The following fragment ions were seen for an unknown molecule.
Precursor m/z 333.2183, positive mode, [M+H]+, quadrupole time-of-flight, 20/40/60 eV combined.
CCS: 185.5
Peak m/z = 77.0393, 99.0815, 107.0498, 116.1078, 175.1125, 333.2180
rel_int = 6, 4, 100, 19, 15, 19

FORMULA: C19H28N2O3
SMILES: N(C(=O)NCc1ccc(OC2CCCC2)cc1)C(C)C1CCOC1
